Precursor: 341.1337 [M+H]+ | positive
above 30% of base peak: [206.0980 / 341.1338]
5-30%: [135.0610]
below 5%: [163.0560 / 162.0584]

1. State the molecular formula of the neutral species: C16H21FN2O3S
2. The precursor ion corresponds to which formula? C16H22FN2O3S+
3. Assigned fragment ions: 206.0980 C12H13FNO+; 135.0610 C9H8F+
4. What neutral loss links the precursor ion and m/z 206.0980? C4H9NO2S
5. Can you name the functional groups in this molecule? amide, sulfone, tertiary amine, benzene ring, aryl fluoride
6. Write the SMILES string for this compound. O=C(NCCN1CCS(=O)(=O)CC1)C1(c2ccccc2F)CC1
7. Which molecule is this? N-[2-(1,1-dioxo-1lambda6-thiomorpholin-4-yl)ethyl]-1-(2-fluorophenyl)cyclopropane-1-carboxamide
8. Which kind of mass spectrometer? Bruker timsTOF Pro 2
9. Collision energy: 20 eV
10. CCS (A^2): 181.8
